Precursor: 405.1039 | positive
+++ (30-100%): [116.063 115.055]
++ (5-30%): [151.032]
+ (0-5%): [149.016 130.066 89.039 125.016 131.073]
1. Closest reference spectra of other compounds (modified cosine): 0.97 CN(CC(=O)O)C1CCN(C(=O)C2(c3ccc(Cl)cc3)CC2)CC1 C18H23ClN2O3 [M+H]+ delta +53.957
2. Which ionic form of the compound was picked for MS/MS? [M+H]+
3. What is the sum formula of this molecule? C20H21ClN2O3S
4. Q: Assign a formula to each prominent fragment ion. 151.032 C9H8Cl+; 149.016 C9H6Cl+; 116.063 C9H8+; 115.055 C9H7+
5. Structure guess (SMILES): c1ccc(C2(C(=O)N3CCN(S(C)(=O)=O)c4ccccc4C3)CC2)cc1Cl
6. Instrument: Bruker timsTOF Pro 2
7. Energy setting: 60 eV
8. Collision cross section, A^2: 186.8
